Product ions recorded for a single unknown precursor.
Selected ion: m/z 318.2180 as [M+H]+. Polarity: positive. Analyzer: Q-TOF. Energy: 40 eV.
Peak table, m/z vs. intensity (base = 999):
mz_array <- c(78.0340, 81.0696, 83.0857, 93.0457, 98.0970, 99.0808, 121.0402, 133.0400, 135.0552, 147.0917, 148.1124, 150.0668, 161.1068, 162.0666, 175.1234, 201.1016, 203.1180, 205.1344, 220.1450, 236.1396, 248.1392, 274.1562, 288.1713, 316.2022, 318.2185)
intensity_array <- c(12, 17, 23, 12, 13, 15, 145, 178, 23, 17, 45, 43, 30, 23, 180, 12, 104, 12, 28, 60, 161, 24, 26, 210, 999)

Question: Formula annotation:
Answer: C18H27N3O2
Question: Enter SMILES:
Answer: CC1CCCN(c2cc(C(=O)NCC3CCOCC3)ccn2)C1
